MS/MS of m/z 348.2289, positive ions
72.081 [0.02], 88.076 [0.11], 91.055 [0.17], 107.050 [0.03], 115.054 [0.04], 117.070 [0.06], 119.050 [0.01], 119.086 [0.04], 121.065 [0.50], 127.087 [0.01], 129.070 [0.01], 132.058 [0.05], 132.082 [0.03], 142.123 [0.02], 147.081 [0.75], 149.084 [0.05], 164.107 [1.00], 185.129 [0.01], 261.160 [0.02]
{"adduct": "[M+H]+", "neutral_mass": "347.2209", "formula": "C19H29N3O3", "smiles": "COc1ccc(C2CC2NC(=O)NCC(C)(C)N2CCOCC2)cc1", "instrument": "Bruker timsTOF Pro 2", "collision_energy": "40 eV", "ccs": "187.6"}
